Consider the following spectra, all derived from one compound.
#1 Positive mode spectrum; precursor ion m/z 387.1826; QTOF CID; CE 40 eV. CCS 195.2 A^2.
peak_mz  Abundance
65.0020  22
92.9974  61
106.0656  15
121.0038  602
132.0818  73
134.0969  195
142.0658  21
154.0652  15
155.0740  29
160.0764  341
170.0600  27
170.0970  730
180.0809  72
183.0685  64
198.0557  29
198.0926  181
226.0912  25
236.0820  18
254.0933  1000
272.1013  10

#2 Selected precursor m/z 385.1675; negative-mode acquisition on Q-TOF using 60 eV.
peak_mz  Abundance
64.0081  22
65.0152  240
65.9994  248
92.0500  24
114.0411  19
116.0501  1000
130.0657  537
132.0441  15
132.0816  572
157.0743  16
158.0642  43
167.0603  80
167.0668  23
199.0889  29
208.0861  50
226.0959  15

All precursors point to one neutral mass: 386.1753 from 387.1826 as [M+H]+, 386.1748 from 385.1675 as [M-H]-.
- Assigned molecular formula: C23H22N4O2
- Formula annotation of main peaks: from the [M-H]- precursor, 208.0861 C13H10N3-; 132.0816 C9H10N-; 130.0657 C9H8N-; 116.0501 C8H6N-; 65.0152 C3HN2-
- SMILES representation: CC1Cc2ccccc2N1C(=O)c1cc(C(=O)N2c3ccccc3CC2C)[nH]n1
